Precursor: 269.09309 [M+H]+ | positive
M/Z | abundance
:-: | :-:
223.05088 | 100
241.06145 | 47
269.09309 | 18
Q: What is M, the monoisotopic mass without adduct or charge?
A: 268.0848
Q: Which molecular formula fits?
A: C15H12N2O3
Q: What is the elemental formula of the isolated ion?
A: C15H13N2O3+
Q: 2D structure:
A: CCOC(=O)c1c[nH]c2c(ccc3cccnc32)c1=O
Q: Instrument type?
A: Orbitrap ID-X
Q: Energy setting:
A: NCE 20%
